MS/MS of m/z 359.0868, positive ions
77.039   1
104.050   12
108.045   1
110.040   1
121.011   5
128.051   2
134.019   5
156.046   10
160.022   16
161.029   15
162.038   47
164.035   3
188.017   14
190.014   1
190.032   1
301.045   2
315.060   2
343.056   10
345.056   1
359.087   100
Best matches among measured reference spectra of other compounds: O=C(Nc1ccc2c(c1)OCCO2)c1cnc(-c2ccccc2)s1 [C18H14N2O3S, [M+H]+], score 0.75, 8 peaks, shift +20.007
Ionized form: [M+H]+
What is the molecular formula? C18H15FN2O3S
What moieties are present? amide, methoxy, benzene ring, thiazole, aryl fluoride
Give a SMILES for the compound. s1c(C(=O)Nc2cc(OC)c(OC)cc2F)cnc1-c1ccccc1
Which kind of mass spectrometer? Bruker timsTOF Pro 2
CE: 20/40/60 eV combined
CCS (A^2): 185.2
